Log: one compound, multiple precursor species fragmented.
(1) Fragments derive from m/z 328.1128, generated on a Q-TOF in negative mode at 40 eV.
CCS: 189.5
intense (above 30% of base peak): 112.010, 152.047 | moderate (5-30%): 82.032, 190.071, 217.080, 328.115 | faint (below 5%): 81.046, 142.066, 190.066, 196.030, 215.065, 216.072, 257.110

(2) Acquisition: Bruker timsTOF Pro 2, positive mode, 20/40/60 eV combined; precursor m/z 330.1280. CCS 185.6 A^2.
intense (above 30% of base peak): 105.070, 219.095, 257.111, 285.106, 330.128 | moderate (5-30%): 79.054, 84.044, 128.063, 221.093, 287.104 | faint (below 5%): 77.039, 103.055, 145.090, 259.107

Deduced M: 329.1201 from 328.1128 as [M-H]-, 329.1207 from 330.1280 as [M+H]+.
FORMULA: C17H19N3O2S
FRAGMENTS: from the [M-H]- precursor, 217.080 C12H13N2S-, 190.071 C11H12NS-, 112.010 C4H4N2S-, 82.032 C4H4NO-, 81.046 C4H5N2-
SMILES: Cc1ccc(Cc2sc(NC(=O)C3CCC(=O)N3)nc2C)cc1
NAME: (2R)-N-{4-methyl-5-[(4-methylphenyl)methyl]-1,3-thiazol-2-yl}-5-oxopyrrolidine-2-carboxamide
